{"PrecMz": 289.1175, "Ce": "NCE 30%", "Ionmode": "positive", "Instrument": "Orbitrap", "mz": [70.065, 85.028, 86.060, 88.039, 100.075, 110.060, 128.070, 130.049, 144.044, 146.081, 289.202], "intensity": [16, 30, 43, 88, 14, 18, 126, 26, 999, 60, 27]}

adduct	[M+H]+
neutral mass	288.1110
candidate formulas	C13H18F2N2OS (-2.0 ppm), C8H13FN8O3 (+2.6 ppm), C15H16N2O4 (-2.7 ppm), C15H22ClFS (-4.4 ppm), C9H21ClN2O6 (+4.9 ppm); 16 CHNOPSFCl formulas within 5 ppm
formula	C15H16N2O4
fragments	144.044 C9H6NO+, 128.070 C6H10NO2+, 88.039 C3H6NO2+
smiles	O=C(O)CC1CN(C(=O)c2cc3ccccc3[nH]2)CCO1
